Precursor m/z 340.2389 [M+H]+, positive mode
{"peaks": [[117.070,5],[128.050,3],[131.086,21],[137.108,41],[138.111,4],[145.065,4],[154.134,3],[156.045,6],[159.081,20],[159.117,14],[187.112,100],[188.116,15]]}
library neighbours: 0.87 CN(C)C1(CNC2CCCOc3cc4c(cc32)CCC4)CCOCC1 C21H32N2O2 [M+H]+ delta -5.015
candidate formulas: C21H29N3O (+1.7 ppm), C19H34NO2P (-3.2 ppm), C13H33N5O3S (+3.6 ppm), C11H30FN9S (-3.7 ppm), C16H29F4N3 (+5.5 ppm); 17 CHNOPSFCl formulas within 10 ppm
formula: C21H29N3O
fragments: 187.112 C13H15O+, 159.117 C12H15+, 159.081 C11H11O+, 154.134 C8H16N3+, 145.065 C10H9O+, 137.108 C8H13N2+, 131.086 C10H11+, 117.070 C9H9+
smiles: C1CCOc2cc3c(cc2C1NCc1nccn1CC(C)C)CCC3
instrument: Bruker timsTOF Pro 2
collision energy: 40 eV
ccs: 180.6
